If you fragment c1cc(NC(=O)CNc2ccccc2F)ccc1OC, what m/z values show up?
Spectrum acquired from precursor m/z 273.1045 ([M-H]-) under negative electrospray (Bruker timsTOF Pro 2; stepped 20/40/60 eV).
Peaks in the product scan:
• 273.1041; 19
• 258.0807; 48
• 253.0985; 11
• 238.0747; 14
• 223.0872; 11
• 209.0715; 5
• 208.0642; 6
• 134.0249; 100
• 122.0614; 2
• 107.0382; 18
• 106.0299; 14
• 78.0357; 13
